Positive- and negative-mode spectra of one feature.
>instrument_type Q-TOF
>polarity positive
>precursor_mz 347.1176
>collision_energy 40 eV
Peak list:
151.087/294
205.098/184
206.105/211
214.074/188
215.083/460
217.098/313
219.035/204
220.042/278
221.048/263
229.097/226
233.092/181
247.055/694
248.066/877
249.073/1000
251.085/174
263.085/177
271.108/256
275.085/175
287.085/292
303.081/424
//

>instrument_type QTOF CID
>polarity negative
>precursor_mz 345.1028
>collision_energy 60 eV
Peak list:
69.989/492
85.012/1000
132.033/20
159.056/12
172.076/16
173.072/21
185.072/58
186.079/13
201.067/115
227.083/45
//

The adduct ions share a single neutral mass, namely 346.1103 from 347.1176 as [M+H]+; 346.1101 from 345.1028 as [M-H]-.
Candidate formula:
C16H18N4O3S
Note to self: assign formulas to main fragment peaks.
from the [M-H]- precursor, 201.067 C11H9N2O2-, 185.072 C11H9N2O-
Top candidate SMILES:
CCc1nnsc1C(=O)Nc1ccc(N2CCCC2=O)c(OC)c1
